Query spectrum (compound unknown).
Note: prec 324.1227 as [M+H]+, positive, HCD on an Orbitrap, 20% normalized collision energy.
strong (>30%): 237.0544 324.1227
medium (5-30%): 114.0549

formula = C19H17NO4
smiles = O=C(c1c(-c2ccccc2)oc2ccc(O)cc12)N1CCOCC1
